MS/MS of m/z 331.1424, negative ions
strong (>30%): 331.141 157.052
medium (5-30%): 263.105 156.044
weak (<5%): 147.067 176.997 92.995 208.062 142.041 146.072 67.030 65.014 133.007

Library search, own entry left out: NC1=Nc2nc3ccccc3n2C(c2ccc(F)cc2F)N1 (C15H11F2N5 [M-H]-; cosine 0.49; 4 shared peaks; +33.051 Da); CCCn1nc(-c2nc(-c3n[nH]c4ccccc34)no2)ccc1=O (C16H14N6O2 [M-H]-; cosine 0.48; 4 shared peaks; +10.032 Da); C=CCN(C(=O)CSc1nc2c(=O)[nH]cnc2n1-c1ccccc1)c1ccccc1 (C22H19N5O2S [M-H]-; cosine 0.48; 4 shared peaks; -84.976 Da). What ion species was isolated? [M-H]-. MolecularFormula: C17H16N8. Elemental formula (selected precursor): C17H15N8-. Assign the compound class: Organoheterocyclic compounds / Benzimidazoles. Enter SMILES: c1cc(Nc2cc(C3CC3)[nH]n2)nc(Nc2ccc3nc[nH]c3c2)n1. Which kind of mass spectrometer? Orbitrap ID-X. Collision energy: merged NCE 20/45/60.
